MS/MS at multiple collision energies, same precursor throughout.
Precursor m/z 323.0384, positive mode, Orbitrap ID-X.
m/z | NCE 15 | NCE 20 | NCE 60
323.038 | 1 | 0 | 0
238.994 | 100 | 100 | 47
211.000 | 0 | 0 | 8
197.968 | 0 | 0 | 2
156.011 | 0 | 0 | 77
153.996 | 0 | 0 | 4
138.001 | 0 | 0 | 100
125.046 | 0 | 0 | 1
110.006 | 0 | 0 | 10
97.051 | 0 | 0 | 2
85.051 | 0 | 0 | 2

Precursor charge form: [M+H]+
Q: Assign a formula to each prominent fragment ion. 238.994 C9H7N2O2S2+
Suggest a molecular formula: C11H10N6O2S2
Annotation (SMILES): Cn1c(SCC(=O)Nc2ncn[nH]2)nc2ccsc2c1=O
